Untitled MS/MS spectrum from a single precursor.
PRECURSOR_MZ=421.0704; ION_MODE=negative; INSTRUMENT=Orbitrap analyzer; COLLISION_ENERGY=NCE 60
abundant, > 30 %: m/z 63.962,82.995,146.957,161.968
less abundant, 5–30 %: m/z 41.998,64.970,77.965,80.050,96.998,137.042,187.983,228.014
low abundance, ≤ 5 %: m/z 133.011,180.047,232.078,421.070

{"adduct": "[M-H]-", "formula": "C19H22N2O3S3", "smiles": "O=C(c1cc2c(s1)CCCC2)N1CC2CC1CC2NS(=O)(=O)c1cccs1", "name": "N-[2-(4,5,6,7-TETRAHYDRO-1-BENZOTHIOPHENE-2-CARBONYL)-2-AZABICYCLO[2.2.1]HEPTAN-5-YL]THIOPHENE-2-SULFONAMIDE"}
